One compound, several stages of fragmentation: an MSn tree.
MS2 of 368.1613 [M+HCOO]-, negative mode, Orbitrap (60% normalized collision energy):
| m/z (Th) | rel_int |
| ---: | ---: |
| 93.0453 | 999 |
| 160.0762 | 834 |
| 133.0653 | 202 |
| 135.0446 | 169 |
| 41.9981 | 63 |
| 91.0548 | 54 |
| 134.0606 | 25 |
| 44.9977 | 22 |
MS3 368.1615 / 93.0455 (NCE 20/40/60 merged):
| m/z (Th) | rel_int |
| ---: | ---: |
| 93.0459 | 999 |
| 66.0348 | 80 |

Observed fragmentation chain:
C20H22N3O4-, minus C15H17NO4 gives C5H5N2-
formula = C19H21N3O2
name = 1-(4-methylbenzoyl)-N-(pyridin-4-yl)piperidine-3-carboxamide
smiles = c1cc(NC(=O)C2CCCN(C(=O)c3ccc(C)cc3)C2)ccn1
